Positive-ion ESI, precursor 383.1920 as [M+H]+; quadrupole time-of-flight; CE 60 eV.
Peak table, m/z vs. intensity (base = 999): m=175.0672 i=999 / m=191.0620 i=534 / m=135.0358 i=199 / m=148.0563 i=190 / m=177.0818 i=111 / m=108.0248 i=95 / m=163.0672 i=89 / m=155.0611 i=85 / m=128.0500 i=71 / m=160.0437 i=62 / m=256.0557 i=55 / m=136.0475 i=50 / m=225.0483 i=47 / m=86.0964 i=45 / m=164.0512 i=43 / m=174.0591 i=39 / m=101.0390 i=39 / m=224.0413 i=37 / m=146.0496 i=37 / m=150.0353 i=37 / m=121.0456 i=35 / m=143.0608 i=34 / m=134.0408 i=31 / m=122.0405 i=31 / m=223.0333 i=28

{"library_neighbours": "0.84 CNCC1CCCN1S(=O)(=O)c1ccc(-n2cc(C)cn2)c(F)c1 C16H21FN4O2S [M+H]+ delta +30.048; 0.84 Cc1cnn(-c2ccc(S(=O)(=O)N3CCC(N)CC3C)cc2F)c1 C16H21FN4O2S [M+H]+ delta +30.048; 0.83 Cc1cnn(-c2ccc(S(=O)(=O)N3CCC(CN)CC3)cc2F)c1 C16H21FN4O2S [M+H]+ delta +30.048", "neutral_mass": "382.1839", "candidate_formulas": "C18H27FN4O2S (+2.2 ppm), C13H22N10O4 (+5.7 ppm), C11H24F2N10OS (+6.3 ppm), C13H25F3N8S (-7.3 ppm), C23H27ClN2O (+9.2 ppm); 74 CHNOPSFCl formulas within 10 ppm", "formula": "C18H27FN4O2S", "precursor_ion": "C18H28FN4O2S+", "fragments": "177.0818 C10H10FN2+, 175.0672 C10H8FN2+, 174.0591 C7H12NO2S+, 163.0672 C9H8FN2+, 143.0608 C9H7N2+, 86.0964 C5H12N+", "groups": "tertiary amine; sulfonamide; benzene ring; pyrazole; aryl fluoride", "smiles": "CC(C)N(CCNS(=O)(=O)c1ccc(-n2cc(C)cn2)c(F)c1)C(C)C"}
